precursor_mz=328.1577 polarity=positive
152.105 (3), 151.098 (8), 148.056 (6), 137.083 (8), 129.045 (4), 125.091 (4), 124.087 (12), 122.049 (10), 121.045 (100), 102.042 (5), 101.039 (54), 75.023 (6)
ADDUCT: [M+H]+
CANDIDATE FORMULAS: C16H25NO4S (0.0 ppm), C9H25N7O2S2 (-2.1 ppm), C17H18FN5O (+2.7 ppm), C16H22FNO5 (+6.8 ppm); 35 CHNOPSFCl formulas within 10 ppm
FORMULA: C17H18FN5O
FRAGMENTS: 151.098 C7H11N4+; 148.056 C9H7FN+; 124.087 C6H10N3+
SMILES: CCc1nnc2n1CCN(Cc1coc(-c3ccc(F)cc3)n1)C2
NAME: 4-({3-ethyl-5H,6H,7H,8H-[1,2,4]triazolo[4,3-a]pyrazin-7-yl}methyl)-2-(4-fluorophenyl)-1,3-oxazole
INSTRUMENT: Bruker timsTOF Pro 2
COLLISION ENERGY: 60 eV
CCS: 171.0
